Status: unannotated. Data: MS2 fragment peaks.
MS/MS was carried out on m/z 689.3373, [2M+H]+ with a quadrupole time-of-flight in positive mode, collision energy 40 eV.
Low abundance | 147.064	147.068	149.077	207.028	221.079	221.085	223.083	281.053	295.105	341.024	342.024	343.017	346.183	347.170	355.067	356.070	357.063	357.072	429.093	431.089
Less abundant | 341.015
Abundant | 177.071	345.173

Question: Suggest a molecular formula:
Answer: C18H21FN4O2
Question: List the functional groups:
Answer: amide, benzene ring, piperidine, aryl fluoride
Question: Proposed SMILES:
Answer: O=C(N1CCCC(c2nc(=O)[nH][nH]2)C1)C1(Cc2ccccc2F)CC1
